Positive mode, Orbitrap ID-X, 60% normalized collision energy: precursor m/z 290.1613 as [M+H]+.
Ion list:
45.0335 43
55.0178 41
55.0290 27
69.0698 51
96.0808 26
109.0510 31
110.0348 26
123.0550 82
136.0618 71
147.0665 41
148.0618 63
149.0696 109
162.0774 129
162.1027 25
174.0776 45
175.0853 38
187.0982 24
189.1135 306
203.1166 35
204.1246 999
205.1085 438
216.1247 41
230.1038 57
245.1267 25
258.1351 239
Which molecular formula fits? C14H19N5O2
Give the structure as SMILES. COCCc1nc(-c2cnc(C3CCCC3)nc2N)no1
